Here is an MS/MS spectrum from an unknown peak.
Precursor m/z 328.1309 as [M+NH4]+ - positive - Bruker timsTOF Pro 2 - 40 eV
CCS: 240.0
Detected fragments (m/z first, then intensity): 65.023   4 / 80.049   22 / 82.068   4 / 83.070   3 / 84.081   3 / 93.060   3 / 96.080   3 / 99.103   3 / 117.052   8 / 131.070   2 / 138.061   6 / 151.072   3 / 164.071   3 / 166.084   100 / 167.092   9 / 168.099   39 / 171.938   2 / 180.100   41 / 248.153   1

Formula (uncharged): C12H17F3N2O2S
What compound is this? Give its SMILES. C(C1(C#N)CC1)S(=O)(=O)N1CCCC(CC(F)(F)F)C1
